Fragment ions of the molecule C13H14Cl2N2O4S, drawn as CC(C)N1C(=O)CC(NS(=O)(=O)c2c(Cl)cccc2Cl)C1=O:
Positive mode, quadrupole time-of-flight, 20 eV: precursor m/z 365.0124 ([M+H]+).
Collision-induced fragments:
(219.044, 100%) (176.997, 68%) (208.923, 45%) (192.929, 38%) (365.014, 14%) (140.071, 14%) (160.956, 11%) (70.066, 7%) (98.023, 7%)
Ion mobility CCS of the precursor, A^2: 173.0
